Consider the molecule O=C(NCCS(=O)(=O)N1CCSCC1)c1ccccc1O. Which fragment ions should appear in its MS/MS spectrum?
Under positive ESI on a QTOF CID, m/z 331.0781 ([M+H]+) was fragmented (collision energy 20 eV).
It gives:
abundant [30-100%]: 228.033 [C9H10NO4S+]. less abundant [5-30%]: 104.054 [C4H10NS+] 121.028 [C7H5O2+]. low abundance [0-5%]: 164.071 [C9H10NO2+] 211.057 [C6H15N2O2S2+].
Ion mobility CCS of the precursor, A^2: 175.3
